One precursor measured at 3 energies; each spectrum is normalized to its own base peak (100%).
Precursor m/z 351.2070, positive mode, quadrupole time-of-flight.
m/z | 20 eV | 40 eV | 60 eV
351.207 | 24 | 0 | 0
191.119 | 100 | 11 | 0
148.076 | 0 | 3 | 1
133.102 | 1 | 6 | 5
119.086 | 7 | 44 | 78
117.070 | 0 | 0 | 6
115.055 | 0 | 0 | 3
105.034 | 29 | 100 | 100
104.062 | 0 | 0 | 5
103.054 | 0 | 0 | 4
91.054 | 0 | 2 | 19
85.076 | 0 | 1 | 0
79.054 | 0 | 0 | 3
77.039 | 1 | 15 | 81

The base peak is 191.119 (C11H15N2O+) when the collision energy is low and 105.034 (C7H5O+) when it is high.
Q: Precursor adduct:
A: [M+H]+
Q: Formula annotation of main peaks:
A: 191.119 C11H15N2O+, 119.086 C9H11+, 105.034 C7H5O+, 91.054 C7H7+, 77.039 C6H5+
Q: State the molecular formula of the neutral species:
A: C22H26N2O2
Q: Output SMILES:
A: Cc1ccc(CCC(=O)N2CCN(C(=O)c3ccccc3)CC2)c(C)c1
